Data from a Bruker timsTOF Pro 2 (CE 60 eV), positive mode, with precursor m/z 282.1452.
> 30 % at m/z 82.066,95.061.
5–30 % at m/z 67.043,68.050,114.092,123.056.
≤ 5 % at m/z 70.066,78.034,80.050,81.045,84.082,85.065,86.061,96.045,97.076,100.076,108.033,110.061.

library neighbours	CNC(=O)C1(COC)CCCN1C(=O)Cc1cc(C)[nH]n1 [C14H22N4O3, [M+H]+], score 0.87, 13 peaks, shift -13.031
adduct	[M+H]+
formula	C13H19N3O4
fragments	123.056 C6H7N2O+, 95.061 C5H7N2+, 82.066 C5H8N+
rdbe	6
groups	carboxylic acid, amide, methoxy, pyrrolidine, pyrazole
smiles	COCC1(C(=O)O)CCCN1C(=O)Cc1ccnn1C
